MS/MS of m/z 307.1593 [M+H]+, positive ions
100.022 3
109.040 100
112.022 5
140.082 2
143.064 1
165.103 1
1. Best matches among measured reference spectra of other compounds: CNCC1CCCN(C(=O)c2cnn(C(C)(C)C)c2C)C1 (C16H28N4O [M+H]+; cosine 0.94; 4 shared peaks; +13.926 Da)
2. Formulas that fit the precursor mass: C15H22N4OS (+1.9 ppm), C14H26O5S (+6.3 ppm), C17H20F2N2O (-7.7 ppm); 26 CHNOPSFCl formulas within 10 ppm
3. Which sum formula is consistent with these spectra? C15H22N4OS
4. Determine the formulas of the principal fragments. 112.022 C5H6NS+, 109.040 C5H5N2O+
5. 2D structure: Cc1c(C(=O)N(C)CCc2nccs2)cnn1C(C)(C)C
6. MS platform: Bruker timsTOF Pro 2
7. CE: 40 eV
8. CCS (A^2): 175.2
